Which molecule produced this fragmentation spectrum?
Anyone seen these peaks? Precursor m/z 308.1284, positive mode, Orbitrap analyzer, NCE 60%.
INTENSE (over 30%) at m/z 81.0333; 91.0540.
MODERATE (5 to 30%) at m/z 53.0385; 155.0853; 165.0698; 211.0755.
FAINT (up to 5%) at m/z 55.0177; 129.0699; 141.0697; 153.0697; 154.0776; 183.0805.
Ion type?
[M+H]+
State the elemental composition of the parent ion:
C19H18NO3+
Which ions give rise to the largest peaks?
91.0540 C7H7+, 81.0333 C5H5O+, 53.0385 C4H5+
Lost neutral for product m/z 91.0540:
C12H11NO3
Telltale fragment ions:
91.0540 = benzyl/tropylium
Composition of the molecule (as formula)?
C19H17NO3
Double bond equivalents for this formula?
12
In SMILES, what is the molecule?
O=C(NCc1ccco1)c1cccc(OCc2ccccc2)c1
